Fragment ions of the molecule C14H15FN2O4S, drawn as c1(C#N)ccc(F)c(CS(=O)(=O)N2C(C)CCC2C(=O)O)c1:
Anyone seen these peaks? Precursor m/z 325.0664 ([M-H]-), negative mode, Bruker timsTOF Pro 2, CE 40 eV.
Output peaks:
up to 5%: 102.035 [C7H4N-], 131.038, 158.025
5 to 30%: 114.035 [C8H4N-], 116.014, 225.103
over 30%: 128.072 [C6H10NO2-], 134.041 [C8H5FN-]
